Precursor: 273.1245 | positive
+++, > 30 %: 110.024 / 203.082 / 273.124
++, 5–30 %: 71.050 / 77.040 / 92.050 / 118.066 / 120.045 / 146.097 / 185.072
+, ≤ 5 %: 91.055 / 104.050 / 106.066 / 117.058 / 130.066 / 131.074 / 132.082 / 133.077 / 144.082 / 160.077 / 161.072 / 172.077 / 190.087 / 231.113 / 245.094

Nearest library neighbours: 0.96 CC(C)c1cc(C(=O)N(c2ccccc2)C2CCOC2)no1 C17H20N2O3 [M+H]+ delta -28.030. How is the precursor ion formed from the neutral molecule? [M+H]+. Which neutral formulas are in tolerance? C12H23ClF2S (-1.8 ppm), C15H16N2O3 (+4.2 ppm), C12H20N2O3S (-8.2 ppm); 27 CHNOPSFCl formulas within 10 ppm. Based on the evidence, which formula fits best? C15H16N2O3. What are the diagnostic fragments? 77.040 = phenyl. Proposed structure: Cc1cc(C(=O)N(c2ccccc2)C2CCOC2)no1. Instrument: Bruker timsTOF Pro 2. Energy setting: stepped 20/40/60 eV.
